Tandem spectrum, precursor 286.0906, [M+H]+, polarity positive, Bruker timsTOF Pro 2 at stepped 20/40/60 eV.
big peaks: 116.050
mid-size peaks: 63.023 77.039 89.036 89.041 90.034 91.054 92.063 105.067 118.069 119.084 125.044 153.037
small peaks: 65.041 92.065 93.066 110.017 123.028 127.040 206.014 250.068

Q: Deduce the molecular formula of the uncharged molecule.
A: C16H15NO2S
Q: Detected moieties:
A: nitrile, benzene ring
Q: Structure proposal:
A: Cc1ccc(S(=O)(=O)Cc2cccc(C#N)c2)c(C)c1
